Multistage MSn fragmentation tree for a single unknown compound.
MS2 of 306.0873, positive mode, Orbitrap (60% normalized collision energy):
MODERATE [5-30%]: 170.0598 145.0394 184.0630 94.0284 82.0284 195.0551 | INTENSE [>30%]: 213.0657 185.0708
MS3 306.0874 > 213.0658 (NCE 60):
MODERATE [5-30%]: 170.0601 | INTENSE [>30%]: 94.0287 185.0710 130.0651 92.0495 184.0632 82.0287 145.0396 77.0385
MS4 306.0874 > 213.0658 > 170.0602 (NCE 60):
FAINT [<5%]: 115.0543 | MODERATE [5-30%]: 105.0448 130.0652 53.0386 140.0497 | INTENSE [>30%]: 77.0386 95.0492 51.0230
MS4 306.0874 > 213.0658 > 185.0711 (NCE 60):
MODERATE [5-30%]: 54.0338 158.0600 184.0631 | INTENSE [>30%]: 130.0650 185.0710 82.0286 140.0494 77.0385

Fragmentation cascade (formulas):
C17H12N3O3+ -(C5H3NO)-> C12H9N2O2+ -(CHNO)-> C11H8NO+
C17H12N3O3+ -(C5H3NO)-> C12H9N2O2+ -(CO)-> C11H9N2O+
Q: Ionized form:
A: [M+H]+
Q: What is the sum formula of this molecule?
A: C17H11N3O3
Q: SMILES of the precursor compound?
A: O=c1c2ccccc2nc(-c2ccco2)n1N=Cc1ccco1
